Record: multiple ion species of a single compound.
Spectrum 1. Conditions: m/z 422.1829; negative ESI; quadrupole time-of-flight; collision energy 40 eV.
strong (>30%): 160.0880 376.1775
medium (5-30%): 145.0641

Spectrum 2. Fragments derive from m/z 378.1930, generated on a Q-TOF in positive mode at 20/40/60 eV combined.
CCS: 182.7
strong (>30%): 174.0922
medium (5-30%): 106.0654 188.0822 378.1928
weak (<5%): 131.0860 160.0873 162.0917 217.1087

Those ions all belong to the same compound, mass 377.1847 from 422.1829 as [M+HCOO]-, 377.1857 from 378.1930 as [M+H]+.
formula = C21H23N5O2
fragments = from the [M+HCOO]- precursor, 376.1775 C21H22N5O2-, 160.0880 C9H10N3-, 145.0641 C10H9O-
smiles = c1c(C(=O)NCc2ccc(N3CCCC3=O)cc2)c(C)nc2c1c(C)nn2C
